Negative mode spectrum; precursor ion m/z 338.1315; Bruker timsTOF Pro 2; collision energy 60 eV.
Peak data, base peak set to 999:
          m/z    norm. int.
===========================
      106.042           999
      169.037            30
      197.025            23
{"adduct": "[M-H]-", "neutral_mass": "339.1383", "formula": "C19H18FN3O2", "precursor_ion": "C19H17FN3O2-", "smiles": "c1(-c2ncn(C)c2NC(=O)Cc2ccccc2OC)ccc(F)cc1", "name": "N-[4-(4-fluorophenyl)-1-methyl-1H-imidazol-5-yl]-2-(2-methoxyphenyl)acetamide"}
